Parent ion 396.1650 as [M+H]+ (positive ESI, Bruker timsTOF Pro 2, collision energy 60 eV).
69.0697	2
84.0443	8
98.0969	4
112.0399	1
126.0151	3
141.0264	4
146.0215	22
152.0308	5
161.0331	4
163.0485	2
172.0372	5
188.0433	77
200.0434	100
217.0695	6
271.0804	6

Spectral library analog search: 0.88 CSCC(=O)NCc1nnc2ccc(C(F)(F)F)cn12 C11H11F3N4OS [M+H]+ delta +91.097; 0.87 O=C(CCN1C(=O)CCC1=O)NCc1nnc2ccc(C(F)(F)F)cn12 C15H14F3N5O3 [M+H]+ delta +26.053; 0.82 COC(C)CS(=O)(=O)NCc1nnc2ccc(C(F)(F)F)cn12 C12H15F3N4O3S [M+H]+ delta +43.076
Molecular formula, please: C18H20F3N5O2
Peak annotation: 271.0804 C11H10F3N4O+, 217.0695 C8H8F3N4+, 200.0434 C8H5F3N3+, 188.0433 C7H5F3N3+, 98.0969 C6H12N+, 84.0443 C4H6NO+
Total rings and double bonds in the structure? 10
Structure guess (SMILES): c1(CNC(=O)C2CC(=O)N(C3CCCC3)C2)nnc2ccc(C(F)(F)F)cn12
